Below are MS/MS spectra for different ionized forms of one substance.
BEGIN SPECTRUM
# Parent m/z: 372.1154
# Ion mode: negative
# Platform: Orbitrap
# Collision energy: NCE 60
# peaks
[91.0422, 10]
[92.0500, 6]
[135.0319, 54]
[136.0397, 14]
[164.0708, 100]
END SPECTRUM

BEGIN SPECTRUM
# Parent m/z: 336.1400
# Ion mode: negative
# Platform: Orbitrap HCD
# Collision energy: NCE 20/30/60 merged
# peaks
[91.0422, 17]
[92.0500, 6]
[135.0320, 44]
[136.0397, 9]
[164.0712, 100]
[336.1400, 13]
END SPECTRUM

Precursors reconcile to 337.1460 from 372.1154 as [M+Cl]-; 337.1473 from 336.1400 as [M-H]-.
So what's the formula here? C16H23N3O3S
Key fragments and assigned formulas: from the [M-H]- precursor, 164.0712 C9H10NO2-; 136.0397 C7H6NO2-; 135.0320 C7H5NO2-; 92.0500 C6H6N-; 91.0422 C6H5N-
What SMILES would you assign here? CCOC(=O)c1ccc(NC(=S)NCCN2CCOCC2)cc1
Structure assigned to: ethyl 4-({[2-(morpholin-4-yl)ethyl]carbamothioyl}amino)benzoate
